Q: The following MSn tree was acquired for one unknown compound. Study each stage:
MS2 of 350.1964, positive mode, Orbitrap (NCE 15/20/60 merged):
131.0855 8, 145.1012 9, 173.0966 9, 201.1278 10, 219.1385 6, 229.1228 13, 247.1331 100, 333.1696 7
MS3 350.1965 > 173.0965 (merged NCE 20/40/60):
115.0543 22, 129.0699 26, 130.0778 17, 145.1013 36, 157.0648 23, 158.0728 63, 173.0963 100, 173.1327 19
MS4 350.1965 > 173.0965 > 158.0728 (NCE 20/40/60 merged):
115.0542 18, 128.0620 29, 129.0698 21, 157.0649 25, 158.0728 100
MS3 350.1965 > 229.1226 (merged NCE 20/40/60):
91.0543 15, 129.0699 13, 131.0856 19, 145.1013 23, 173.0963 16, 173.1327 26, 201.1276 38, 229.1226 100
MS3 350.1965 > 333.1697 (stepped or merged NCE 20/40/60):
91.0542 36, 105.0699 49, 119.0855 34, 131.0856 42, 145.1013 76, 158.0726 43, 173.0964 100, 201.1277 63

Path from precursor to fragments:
C19H28NO5+ -(C7H15NO4)-> C12H13O+ -(CH3)-> C11H10O+
C19H28NO5+ -(C4H11NO3)-> C15H17O2+
C19H28NO5+ -(H3N)-> C19H25O5+
How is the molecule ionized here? [M+NH4]+. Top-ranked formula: C19H24O5. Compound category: Prenol lipids / Terpene lactones. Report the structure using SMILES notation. C=C(C)C(=O)OC1C2C(CC(C)C3C=CC(=O)C31C)OC(=O)C2C. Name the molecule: Arnicolide D.
